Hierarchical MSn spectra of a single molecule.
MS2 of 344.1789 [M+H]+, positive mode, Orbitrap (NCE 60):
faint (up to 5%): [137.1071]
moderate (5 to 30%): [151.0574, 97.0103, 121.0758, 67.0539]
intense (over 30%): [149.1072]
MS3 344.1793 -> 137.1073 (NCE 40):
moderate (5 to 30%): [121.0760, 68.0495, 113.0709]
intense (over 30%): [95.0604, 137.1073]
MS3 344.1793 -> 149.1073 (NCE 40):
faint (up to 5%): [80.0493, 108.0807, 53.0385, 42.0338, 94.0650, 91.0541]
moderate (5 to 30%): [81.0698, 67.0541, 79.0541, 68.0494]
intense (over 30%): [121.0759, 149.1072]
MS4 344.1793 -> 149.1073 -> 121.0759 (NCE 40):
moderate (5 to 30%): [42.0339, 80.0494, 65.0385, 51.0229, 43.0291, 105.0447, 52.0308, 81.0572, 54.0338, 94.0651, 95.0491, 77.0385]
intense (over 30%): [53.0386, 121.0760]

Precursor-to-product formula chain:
C19H26N3OS+ -(C11H13NOS)-> C8H13N2+
C19H26N3OS+ -(C10H13NOS)-> C9H13N2+ -(C2H4)-> C7H9N2+
What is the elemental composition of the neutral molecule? C19H25N3OS. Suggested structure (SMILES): Cn1nc(CNC(=O)C2(c3cccs3)CCCC2)c2c1CCCC2.
